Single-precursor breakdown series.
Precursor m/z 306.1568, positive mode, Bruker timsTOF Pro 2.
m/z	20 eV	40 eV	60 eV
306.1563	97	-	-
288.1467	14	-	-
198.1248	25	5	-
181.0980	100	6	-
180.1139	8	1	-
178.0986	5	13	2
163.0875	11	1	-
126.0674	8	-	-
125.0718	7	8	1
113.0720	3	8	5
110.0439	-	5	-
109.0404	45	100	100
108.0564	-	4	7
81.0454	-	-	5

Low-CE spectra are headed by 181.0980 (C9H13N2O2+); high-CE spectra are headed by 109.0404 (C5H5N2O+).
- Adduct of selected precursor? [M+H]+
- For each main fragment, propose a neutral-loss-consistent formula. 288.1467 C14H18N5O2+, 198.1248 C9H16N3O2+, 181.0980 C9H13N2O2+, 178.0986 C9H12N3O+, 163.0875 C9H11N2O+, 109.0404 C5H5N2O+
- Formula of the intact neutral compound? C14H19N5O3
- Predicted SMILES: CCn1cc(OC2COCC2NC(=O)c2n[nH]cc2C)cn1
